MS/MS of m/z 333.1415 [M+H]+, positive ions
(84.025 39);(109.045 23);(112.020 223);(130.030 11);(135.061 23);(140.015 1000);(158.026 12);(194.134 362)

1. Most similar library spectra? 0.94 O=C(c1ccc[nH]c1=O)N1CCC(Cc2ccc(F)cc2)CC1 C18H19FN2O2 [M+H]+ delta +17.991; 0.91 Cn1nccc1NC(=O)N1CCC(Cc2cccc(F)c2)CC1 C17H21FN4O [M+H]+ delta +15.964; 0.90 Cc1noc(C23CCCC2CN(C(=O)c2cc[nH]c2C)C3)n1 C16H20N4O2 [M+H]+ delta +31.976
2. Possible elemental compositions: C9H21FN4O8 (-0.4 ppm), C18H18F2N2O2 (+1.8 ppm), C23H21Cl (+3.1 ppm); 62 CHNOPSFCl formulas within 10 ppm
3. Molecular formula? C18H18F2N2O2
4. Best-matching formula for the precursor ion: C18H19F2N2O2+
5. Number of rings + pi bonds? 10
6. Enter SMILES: c1ccc(CC2CCN(C(=O)c3cc(F)cnc3O)CC2)cc1F
7. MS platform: Bruker timsTOF Pro 2
8. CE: 40 eV
9. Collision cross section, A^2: 181.3
